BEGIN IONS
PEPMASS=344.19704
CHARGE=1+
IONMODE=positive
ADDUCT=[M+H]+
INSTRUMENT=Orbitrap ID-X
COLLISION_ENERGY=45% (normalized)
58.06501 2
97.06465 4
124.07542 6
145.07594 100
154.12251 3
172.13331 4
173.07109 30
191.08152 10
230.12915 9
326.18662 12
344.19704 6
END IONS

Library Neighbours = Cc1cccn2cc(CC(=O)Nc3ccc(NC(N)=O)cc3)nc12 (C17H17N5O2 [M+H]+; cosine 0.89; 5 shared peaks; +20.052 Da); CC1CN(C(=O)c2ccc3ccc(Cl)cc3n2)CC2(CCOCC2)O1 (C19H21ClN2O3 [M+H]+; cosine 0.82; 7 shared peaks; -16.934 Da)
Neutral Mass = 343.1896
Formula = C19H25N3O3
Fragments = 326.18662 C19H24N3O2+; 230.12915 C13H16N3O+; 173.07109 C10H9N2O+; 145.07594 C9H9N2+; 124.07542 C7H10NO+
Neutral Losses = H2O (water) to 326.18662
Smiles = Cc1cccn2cc(CC(=O)N3CC(C)OC4(CCOCC4)C3)nc12
